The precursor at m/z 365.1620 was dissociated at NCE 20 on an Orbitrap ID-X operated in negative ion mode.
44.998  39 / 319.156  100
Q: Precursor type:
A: [M+HCOO]-
Q: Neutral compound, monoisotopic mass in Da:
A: 320.1637
Q: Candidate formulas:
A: C19H20N4O (+0.3 ppm), C15H25FO6 (+0.9 ppm), C13H25ClF4N2 (-1.4 ppm), C8H23ClF2N8O (-4.2 ppm); 14 CHNOPSFCl formulas within 5 ppm
Q: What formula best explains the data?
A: C19H20N4O
Q: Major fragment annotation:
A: 319.156 C19H19N4O-
Q: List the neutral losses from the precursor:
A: CH2O2 (formic acid from the adduct) to 319.156
Q: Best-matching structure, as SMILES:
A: O=C(Cn1ccc2ccccc21)NC1CCN(c2ccccn2)C1
